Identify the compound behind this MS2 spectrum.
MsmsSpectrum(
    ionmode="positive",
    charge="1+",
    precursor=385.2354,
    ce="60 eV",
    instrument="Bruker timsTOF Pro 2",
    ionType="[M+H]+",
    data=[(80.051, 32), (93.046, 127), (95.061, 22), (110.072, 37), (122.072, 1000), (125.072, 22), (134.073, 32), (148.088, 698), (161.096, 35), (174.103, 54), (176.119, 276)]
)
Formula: C20H28N6O2
Smiles: Cc1ccnc(N2CCC(N3C(=O)NC4CN(C(=O)C5CC5)CCC43)CC2)n1
